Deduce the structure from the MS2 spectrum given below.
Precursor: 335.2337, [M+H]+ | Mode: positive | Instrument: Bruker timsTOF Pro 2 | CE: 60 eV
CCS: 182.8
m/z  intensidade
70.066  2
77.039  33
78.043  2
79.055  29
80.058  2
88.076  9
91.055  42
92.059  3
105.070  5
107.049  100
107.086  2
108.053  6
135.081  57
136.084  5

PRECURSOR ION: C19H31N2O3+
DIAGNOSTIC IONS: 91.055 = benzyl/tropylium, 77.039 = phenyl
FORMULA: C19H30N2O3
SMILES: CCOc1cccc(CNC(=O)CCC(C)(C)N2CCOCC2)c1
NAME: N-[(3-ethoxyphenyl)methyl]-4-methyl-4-(morpholin-4-yl)pentanamide
